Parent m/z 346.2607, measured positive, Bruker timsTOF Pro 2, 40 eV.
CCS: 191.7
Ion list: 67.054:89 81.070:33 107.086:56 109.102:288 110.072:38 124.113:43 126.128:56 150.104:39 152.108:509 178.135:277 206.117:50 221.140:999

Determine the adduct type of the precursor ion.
[M+H]+
What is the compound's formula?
C19H31N5O
Resolved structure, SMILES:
c1c(C)nn(C)c1N1CCCC(NC(=O)N2CCC3CCCCC32)C1
Common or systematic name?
(3aR,7aR)-N-[1-(1,3-dimethyl-1H-pyrazol-5-yl)piperidin-3-yl]-octahydro-1H-indole-1-carboxamide
